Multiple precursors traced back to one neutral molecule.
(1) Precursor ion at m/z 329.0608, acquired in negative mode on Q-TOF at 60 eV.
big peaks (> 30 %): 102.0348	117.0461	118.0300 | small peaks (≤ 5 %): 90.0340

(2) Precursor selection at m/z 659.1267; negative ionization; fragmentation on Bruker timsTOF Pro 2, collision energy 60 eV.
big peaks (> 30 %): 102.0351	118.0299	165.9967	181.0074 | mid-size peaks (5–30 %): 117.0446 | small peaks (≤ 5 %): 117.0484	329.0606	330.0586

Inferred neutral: 330.0681 from 329.0608 as [M-H]-; 330.0670 from 659.1267 as [2M-H]-
Question: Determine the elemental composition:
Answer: C16H14N2O4S
Question: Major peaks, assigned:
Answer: from the [2M-H]- precursor, 181.0074 C7H5N2O2S-; 165.9967 C7H4NO2S-; 102.0351 C7H4N-
Question: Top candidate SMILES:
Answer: N#Cc1ccc(S(=O)(=O)NC(Cc2ccccc2)C(=O)O)cc1
